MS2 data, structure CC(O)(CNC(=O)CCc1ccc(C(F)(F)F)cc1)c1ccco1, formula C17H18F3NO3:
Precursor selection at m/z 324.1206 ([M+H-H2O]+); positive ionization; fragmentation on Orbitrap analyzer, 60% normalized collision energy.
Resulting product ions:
30-100%: 124.0756	96.0807	83.0491	79.0541	153.0510	133.0448	173.0574. 5-30%: 107.0491	81.0698	42.0339	55.0542	81.0572.
